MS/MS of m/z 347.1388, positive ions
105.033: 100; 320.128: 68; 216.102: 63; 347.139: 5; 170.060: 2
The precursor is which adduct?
[M+H]+
Calculate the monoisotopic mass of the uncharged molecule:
346.1317
Possible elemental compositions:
C14H28Cl2O5 (+0.4 ppm), C21H18N2O3 (-0.6 ppm), C12H27ClN2O5S (-4.0 ppm); 39 CHNOPSFCl formulas within 5 ppm
Elemental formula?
C21H18N2O3
Proposed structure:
CCOC(=O)CC1(C#N)c2ccccc2C=CN1C(=O)c1ccccc1
Record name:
ethyl(2-benzoyl-1-cyano-1,2-dihydro-1-isoquinolinyl)acetate
Which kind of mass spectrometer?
Orbitrap ID-X
Which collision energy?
15% (normalized)
